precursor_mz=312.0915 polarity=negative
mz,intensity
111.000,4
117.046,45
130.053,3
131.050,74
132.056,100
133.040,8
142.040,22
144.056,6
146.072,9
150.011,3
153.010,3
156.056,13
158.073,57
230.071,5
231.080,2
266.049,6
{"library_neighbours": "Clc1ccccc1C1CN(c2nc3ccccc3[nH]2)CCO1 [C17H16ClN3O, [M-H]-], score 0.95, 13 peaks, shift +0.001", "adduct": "[M-H]-", "neutral_mass": "313.0982", "formula": "C17H16ClN3O", "smiles": "Clc1ccc(C2CN(c3nc4ccccc4[nH]3)CCO2)cc1", "instrument": "Bruker timsTOF Pro 2", "collision_energy": "60 eV", "ccs": "177.5"}
